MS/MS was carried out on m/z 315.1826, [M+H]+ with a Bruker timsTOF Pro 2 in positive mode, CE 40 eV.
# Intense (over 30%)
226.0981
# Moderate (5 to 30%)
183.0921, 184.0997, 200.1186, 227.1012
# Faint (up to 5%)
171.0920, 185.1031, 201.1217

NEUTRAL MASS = 314.1743
FORMULA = C17H22N4O2
GROUPS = alcohol; aniline nitrogen; urea; benzene ring; pyridine
SMILES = CC(CCO)NC(=O)NCc1ccc(Nc2ccncc2)cc1
